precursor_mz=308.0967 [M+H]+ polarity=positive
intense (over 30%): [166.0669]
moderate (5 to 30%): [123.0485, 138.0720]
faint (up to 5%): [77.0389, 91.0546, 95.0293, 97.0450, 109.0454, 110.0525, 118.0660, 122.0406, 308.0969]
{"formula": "C15H15ClFN3O", "precursor_ion": "C15H16ClFN3O+", "smiles": "CN(C)c1ccc(C(=O)NCc2cc(Cl)ccn2)c(F)c1", "instrument": "Bruker timsTOF Pro 2", "collision_energy": "20/40/60 eV combined", "ccs": "170.4"}
